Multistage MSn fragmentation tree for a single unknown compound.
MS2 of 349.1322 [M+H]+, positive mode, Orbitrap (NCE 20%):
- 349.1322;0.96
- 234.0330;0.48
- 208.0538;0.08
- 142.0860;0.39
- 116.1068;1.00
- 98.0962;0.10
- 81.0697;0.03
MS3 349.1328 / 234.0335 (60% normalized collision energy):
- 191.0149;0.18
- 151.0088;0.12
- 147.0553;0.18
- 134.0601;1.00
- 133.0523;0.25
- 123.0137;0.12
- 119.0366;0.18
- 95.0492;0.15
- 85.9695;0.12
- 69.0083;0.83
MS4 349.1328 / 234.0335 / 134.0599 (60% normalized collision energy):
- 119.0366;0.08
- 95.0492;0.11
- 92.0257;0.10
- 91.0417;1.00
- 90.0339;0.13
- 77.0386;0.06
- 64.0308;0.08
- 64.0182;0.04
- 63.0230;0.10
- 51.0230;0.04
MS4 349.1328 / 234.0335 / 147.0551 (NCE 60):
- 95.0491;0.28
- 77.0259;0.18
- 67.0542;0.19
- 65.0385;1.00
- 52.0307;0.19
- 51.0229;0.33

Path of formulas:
C16H21N4O3S+, minus C6H13NO gives C10H8N3O2S+
1. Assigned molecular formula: C16H20N4O3S
2. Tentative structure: COc1ccc(-c2nnc(NC(=O)N3CC(O)C(C)(C)C3)s2)cc1
